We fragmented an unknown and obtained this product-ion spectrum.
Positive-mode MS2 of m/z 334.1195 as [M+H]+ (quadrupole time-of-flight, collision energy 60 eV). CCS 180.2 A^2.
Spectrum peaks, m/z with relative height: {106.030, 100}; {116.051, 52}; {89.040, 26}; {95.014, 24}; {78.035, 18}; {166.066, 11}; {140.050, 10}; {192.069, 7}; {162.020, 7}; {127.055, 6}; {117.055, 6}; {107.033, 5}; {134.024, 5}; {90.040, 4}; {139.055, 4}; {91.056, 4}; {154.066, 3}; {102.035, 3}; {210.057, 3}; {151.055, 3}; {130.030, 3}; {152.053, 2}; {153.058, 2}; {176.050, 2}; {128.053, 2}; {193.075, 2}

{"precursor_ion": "C19H16N3O3+", "fragments": "192.069 C13H8N2+, 162.020 C8H4NO3+, 134.024 C7H4NO2+, 127.055 C10H7+, 116.051 C8H6N+, 106.030 C6H4NO+, 89.040 C7H5+, 78.035 C5H4N+", "diagnostic_ions": "91.056 = benzyl/tropylium", "formula": "C19H15N3O3", "groups": "amide, nitrile, benzene ring, furan", "smiles": "C=CCN(Cc1ccc(C#N)cc1)C(=O)c1ncoc1-c1ccco1", "name": "N-[(4-cyanophenyl)methyl]-5-(furan-2-yl)-N-(prop-2-en-1-yl)-1,3-oxazole-4-carboxamide"}
